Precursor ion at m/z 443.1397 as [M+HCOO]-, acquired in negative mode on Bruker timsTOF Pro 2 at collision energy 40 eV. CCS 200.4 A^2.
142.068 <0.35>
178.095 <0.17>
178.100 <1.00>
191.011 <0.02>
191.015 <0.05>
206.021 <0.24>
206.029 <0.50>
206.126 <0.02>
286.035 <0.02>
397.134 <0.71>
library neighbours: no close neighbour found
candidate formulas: C20H22N4O3S (+0.6 ppm), C10H26ClF2N6O4P (+1.3 ppm), C16H26Cl2F2N4O (-9.2 ppm), C25H22N2OS (-9.5 ppm); 148 CHNOPSFCl formulas within 10 ppm
formula: C20H22N4O3S
fragments: 397.134 C20H21N4O3S-; 206.029 C10H8NO2S-; 178.100 C9H12N3O-
rdbe: 12
smiles: Cn1cc(C(N)=O)c(C2CCCN(S(=O)(=O)c3cccc4ccccc34)C2)n1
